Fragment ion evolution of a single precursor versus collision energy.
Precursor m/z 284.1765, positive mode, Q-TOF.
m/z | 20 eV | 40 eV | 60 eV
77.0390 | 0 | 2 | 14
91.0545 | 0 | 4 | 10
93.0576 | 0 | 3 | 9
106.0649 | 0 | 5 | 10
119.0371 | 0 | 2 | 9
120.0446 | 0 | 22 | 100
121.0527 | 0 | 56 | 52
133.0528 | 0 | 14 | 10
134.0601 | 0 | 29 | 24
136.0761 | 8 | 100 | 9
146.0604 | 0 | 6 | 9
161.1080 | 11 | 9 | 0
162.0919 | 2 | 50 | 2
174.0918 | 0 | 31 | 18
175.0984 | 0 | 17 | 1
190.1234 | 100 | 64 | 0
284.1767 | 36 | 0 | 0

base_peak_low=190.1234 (C12H16NO+); base_peak_high=120.0446 (C7H6NO+)
Adduct: [M+H]+
Fragments: 190.1234 C12H16NO+; 175.0984 C11H13NO+; 174.0918 C11H12NO+; 162.0919 C10H12NO+; 161.1080 C10H13N2+; 136.0761 C8H10NO+; 134.0601 C8H8NO+; 133.0528 C8H7NO+
Formula: C17H21N3O
Smiles: COc1ccccc1N1CCC(Nc2ccccn2)CC1
